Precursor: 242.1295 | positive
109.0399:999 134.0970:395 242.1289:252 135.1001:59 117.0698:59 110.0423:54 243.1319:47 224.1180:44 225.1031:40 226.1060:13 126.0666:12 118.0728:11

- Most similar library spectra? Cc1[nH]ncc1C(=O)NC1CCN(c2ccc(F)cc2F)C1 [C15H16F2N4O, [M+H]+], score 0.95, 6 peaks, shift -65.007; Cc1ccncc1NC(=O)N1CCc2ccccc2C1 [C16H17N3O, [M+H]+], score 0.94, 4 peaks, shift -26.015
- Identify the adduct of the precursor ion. [M+H]+
- Which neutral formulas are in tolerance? C6H17ClFN7 (+1.8 ppm), C11H16FN3O2 (-1.8 ppm), C14H15N3O (+3.0 ppm), C9H15F4N3 (+8.3 ppm); 11 CHNOPSFCl formulas within 10 ppm
- Give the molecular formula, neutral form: C14H15N3O
- What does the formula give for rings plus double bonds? 9
- Please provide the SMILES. Cc1cc(C(=O)NC2CC2c2ccccc2)[nH]n1
- Which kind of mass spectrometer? Bruker timsTOF Pro 2
- Energy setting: 20 eV
- CCS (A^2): 154.7
